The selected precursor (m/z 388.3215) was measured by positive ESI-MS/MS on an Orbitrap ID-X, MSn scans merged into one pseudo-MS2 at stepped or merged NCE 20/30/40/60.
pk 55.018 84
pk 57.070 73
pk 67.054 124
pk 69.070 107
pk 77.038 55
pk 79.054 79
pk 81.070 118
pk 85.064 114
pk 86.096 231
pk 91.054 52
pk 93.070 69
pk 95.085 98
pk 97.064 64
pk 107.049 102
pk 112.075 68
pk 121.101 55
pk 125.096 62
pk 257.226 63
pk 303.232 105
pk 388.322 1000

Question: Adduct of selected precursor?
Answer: [M+H-H2O]+
Question: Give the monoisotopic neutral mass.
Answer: 405.3243
Question: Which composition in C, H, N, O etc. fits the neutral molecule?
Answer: C25H43NO3
Question: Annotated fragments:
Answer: 86.096 C5H12N+; 81.070 C6H9+; 67.054 C5H7+
Question: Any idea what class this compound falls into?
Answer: Organoheterocyclic compounds > Piperidines > N-acylpiperidines
Question: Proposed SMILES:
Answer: CCCCCC=CC(CCCCCCCC=CC=CC(=O)N1CCCCC1)OO
